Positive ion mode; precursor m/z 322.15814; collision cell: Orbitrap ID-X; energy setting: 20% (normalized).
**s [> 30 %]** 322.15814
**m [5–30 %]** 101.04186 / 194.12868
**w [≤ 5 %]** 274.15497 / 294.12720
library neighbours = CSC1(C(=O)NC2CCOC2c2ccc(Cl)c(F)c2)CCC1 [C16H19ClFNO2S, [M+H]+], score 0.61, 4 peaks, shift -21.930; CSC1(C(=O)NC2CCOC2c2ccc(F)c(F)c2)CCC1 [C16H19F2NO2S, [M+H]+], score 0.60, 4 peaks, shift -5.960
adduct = [M+H]+
formula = C16H23N3O2S
precursor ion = C16H24N3O2S+
smiles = COc1cncc(N2CCN(C(=O)C3(SC)CCC3)CC2)c1
